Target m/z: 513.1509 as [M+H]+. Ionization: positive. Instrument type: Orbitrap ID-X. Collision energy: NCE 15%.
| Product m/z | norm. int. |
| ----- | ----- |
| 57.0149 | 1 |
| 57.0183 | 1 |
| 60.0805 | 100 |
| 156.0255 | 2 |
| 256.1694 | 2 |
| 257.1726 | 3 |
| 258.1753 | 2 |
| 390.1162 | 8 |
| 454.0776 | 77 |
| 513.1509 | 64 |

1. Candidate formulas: C13H28Cl2F6N8S (-0.5 ppm), C24H22F2N6O3S (-1.2 ppm), C15H31ClFN4O10P (-2.8 ppm), C15H31ClF2N6O5S2 (-3.5 ppm), C25H27ClF2O7 (+4.5 ppm); 258 CHNOPSFCl formulas within 5 ppm
2. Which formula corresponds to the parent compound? C24H22F2N6O3S
3. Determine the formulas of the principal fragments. 454.0776 C21H14F2N5O3S+, 390.1162 C21H14F2N5O+, 60.0805 C3H10N+
4. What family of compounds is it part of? Organic oxygen compounds > Organooxygen compounds > Carbonyl compounds
5. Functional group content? ketone, aniline nitrogen, sulfonamide, benzene ring, pyridine, pyrimidine, aryl fluoride
6. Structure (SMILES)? CCN(C)S(=O)(=O)Nc1ccc(F)c(C(=O)c2c[nH]c3ncc(-c4cnc(C5CC5)nc4)cc23)c1F
